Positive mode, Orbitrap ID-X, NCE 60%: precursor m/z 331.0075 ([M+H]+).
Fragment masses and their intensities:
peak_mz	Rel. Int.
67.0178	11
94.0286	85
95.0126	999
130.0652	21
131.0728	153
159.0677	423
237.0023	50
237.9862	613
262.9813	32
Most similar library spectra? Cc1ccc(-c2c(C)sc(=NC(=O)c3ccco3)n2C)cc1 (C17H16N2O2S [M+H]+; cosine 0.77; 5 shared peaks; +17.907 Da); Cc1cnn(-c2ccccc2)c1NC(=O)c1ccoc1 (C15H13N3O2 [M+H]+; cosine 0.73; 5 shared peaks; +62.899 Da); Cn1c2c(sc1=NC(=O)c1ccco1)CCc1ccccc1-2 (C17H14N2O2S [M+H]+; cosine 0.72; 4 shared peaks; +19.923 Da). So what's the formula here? C15H11BrN2O2. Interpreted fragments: 262.9813 C11H8BrN2O+; 237.0023 C10H10BrN2+; 95.0126 C5H3O2+; 94.0286 C5H4NO+. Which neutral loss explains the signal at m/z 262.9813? C4H4O. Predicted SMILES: Cc1cc(NC(=O)c2ccco2)c2cc(Br)ccc2n1.
